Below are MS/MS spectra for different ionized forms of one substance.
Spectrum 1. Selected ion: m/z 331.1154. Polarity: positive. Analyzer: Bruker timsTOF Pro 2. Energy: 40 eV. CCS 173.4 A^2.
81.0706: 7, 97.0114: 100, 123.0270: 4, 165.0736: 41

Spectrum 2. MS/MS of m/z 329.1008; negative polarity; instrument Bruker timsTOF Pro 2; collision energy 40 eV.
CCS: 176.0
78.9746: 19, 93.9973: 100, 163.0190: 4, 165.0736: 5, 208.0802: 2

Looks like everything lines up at 330.1081 from 331.1154 as [M+H]+; 330.1081 from 329.1008 as [M-H]- neutral.
FORMULA	C14H22N2O3S2
FRAGMENTS	from the [M-H]- precursor, 165.0736 C10H13S-, 93.9973 CH4NO2S-, 78.9746 HNO2S-
NAME	N-(2-methanesulfonamidoethyl)-1-(thiophen-2-yl)cyclohexane-1-carboxamide
SMILES	N(CCNC(=O)C1(c2cccs2)CCCCC1)S(C)(=O)=O
